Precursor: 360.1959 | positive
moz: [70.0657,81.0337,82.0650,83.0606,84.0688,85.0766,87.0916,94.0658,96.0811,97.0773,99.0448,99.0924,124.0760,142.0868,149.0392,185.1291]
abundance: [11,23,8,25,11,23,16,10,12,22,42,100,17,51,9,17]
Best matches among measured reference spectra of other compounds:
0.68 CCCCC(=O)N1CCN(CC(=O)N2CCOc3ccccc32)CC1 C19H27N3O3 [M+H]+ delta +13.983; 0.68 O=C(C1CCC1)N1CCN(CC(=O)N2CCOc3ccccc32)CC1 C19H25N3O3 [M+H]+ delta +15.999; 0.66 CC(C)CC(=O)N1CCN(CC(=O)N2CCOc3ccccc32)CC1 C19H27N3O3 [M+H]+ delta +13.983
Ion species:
[M+H]+
Give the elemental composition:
C16H29N3O4S
Which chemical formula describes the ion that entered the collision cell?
C16H30N3O4S+
Groups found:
carboxylic acid, tertiary amine, sulfonamide, piperazine
Which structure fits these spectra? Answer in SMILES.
CN(C1CCCCC1)S(=O)(=O)N1CCN(CC2(C(=O)O)CC2)CC1
Instrument:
Bruker timsTOF Pro 2
Which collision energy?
60 eV
Collision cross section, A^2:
189.3
